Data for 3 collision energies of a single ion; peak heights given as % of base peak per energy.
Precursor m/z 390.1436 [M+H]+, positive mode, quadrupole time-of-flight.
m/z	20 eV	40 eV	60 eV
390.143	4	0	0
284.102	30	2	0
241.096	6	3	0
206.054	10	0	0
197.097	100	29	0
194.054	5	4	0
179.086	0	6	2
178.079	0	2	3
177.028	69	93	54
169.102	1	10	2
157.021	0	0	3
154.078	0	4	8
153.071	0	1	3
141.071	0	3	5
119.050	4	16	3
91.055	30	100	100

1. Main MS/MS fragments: 284.102 C13H13F3N3O+; 177.028 C6H4F3N2O+
2. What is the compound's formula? C20H18F3N3O2
3. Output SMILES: O=C(NCc1ccccc1OCc1ccccc1)c1cnn(CC(F)(F)F)c1
